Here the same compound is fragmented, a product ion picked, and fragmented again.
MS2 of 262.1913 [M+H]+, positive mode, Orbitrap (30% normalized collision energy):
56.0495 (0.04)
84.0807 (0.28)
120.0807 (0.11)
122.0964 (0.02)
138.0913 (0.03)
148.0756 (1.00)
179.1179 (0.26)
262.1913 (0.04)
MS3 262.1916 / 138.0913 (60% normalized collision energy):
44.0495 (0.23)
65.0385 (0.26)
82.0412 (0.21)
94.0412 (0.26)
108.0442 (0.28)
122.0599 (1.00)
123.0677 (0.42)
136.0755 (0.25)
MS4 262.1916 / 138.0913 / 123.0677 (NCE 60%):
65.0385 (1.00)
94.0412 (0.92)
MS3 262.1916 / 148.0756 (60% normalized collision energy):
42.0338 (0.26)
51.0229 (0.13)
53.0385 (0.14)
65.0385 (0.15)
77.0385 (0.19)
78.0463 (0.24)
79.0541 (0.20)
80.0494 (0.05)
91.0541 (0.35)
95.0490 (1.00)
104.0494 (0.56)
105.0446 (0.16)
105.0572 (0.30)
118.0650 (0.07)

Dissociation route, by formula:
C15H24N3O+, minus C6H14N2 gives C9H10NO+
FORMULA: C15H23N3O
SMILES: CN(C)c1cccc(C(=O)N(C)C2CCNCC2)c1
